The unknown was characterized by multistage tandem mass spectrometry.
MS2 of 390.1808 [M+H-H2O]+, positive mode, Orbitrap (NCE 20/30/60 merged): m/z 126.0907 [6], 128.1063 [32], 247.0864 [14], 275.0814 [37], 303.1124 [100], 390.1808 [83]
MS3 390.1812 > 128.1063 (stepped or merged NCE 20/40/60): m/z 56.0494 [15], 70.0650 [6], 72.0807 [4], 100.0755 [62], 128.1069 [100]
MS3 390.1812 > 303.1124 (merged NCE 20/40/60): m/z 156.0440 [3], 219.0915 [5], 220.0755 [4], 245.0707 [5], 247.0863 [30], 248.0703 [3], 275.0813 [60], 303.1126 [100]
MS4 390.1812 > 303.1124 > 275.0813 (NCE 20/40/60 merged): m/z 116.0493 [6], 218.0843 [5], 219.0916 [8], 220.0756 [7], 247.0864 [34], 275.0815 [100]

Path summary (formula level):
C23H24N3O3+ -(C16H10N2O2)-> C7H14NO+
C23H24N3O3+ -(C4H9NO)-> C19H15N2O2+ -(C2H4)-> C17H11N2O2+
FORMULA: C23H25N3O4
SMILES: O=C(Nc1ccccc1C(=O)NCCCN1CCOCC1)c1cc2ccccc2o1
NAME: N-(2-{[3-(morpholin-4-yl)propyl]carbamoyl}phenyl)-1-benzofuran-2-carboxamide
